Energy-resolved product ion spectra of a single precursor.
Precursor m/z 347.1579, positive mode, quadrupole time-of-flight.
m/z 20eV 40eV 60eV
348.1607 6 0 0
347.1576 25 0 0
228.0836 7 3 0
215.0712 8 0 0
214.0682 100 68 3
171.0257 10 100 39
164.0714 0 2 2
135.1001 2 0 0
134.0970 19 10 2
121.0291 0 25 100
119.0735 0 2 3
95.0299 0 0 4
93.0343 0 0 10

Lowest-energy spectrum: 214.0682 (C10H10F2NO2+) on top. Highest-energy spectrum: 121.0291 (C7H5O2+) on top.
ADDUCT	[M+H]+
FRAGMENTS	214.0682 C10H10F2NO2+, 171.0257 C8H5F2O2+, 121.0291 C7H5O2+
FORMULA	C19H20F2N2O2
SMILES	CN1CCN(C(=O)c2ccc(OC(F)F)cc2)C(c2ccccc2)C1
